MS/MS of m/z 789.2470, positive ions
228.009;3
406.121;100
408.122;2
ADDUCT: [2M+Na]+
FORMULA: C20H21N3O3S
SMILES: C(C(=O)Nc1ccccc1N1CCOCC1)N1C(=O)CSc2ccccc21
INSTRUMENT: Bruker timsTOF Pro 2
COLLISION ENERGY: 20/40/60 eV combined
CCS: 272.2
